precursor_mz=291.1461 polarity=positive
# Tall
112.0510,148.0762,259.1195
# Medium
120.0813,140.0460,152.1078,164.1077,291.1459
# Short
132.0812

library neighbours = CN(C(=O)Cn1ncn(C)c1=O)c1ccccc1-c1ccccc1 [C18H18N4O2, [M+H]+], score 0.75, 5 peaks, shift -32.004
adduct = [M+H]+
formula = C14H18N4O3
fragments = 259.1195 C13H15N4O2+, 164.1077 C10H14NO+, 148.0762 C9H10NO+, 140.0460 C5H6N3O2+, 112.0510 C4H6N3O+
smiles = n1(CC(=O)N(CCOC)c2ccccc2)ncn(C)c1=O
instrument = Bruker timsTOF Pro 2
collision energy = 20 eV
ccs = 164.4
